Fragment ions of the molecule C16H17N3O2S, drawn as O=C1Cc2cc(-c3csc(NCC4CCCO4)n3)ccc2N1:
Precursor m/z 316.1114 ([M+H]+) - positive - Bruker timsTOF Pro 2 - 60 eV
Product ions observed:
  mass 204.0590, ab 20
  mass 203.0512, ab 21
  mass 202.0459, ab 25
  mass 187.0329, ab 26
  mass 177.0485, ab 31
  mass 162.0379, ab 100
  mass 161.0296, ab 29
  mass 160.0222, ab 22
  mass 158.0597, ab 35
  mass 157.0526, ab 44
  mass 146.0604, ab 37
  mass 135.0266, ab 34
  mass 134.0188, ab 27
  mass 129.0573, ab 23
  mass 128.0498, ab 30
  mass 118.0653, ab 25
